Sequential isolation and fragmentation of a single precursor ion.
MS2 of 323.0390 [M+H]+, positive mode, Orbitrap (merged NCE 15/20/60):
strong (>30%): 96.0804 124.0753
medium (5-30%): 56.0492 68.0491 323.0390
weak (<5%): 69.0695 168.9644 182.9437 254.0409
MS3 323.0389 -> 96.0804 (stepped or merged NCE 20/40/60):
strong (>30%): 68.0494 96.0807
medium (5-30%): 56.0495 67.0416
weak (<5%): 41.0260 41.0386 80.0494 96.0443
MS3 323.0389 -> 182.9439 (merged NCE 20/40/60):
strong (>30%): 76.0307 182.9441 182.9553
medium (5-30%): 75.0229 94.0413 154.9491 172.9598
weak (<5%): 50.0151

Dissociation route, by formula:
C14H16BrN2O2+ -(C8H6BrNO2)-> C6H10N+
C14H16BrN2O2+ -(C7H12N2O)-> C7H4BrO+
Question: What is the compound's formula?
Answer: C14H15BrN2O2
Question: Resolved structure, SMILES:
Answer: O=C(NC1CC(=O)N(C2CC2)C1)c1ccc(Br)cc1
